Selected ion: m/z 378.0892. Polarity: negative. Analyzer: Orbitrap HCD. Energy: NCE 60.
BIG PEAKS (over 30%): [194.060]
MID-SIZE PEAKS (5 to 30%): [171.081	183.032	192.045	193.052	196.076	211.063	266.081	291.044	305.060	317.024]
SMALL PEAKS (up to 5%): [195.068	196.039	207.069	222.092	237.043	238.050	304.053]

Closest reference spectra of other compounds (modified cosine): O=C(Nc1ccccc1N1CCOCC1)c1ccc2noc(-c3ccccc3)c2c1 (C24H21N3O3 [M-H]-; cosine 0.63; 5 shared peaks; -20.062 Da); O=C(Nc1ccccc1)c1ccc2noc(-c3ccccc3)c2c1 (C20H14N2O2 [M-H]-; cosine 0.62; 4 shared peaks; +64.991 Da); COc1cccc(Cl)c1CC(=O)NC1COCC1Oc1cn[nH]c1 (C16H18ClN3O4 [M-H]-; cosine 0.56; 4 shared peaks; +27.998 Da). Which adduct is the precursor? [M-H]-. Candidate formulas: C17H27Cl2NS2 (+0.7 ppm), C22H18ClNO3 (-2.8 ppm), C14H23FN3O2PS2 (+3.0 ppm), C16H23Cl2NO5 (+3.0 ppm), C15H18ClN7OS (-4.6 ppm); 71 CHNOPSFCl formulas within 5 ppm. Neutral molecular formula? C22H18ClNO3. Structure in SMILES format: CCOC(=O)C1=C(C)NC2=C(C(=O)c3ccccc32)C1c1cccc(Cl)c1.
